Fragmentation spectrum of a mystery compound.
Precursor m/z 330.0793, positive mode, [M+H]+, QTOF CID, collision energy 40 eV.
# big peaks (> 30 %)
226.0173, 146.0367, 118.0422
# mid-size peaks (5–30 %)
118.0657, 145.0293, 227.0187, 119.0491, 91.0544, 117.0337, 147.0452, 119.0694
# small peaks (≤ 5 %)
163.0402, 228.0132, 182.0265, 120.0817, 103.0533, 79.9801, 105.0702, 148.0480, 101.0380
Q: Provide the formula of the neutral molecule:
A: C17H15NO4S
Q: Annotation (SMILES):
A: CC(NS(=O)(=O)c1ccc2oc(=O)ccc2c1)c1ccccc1
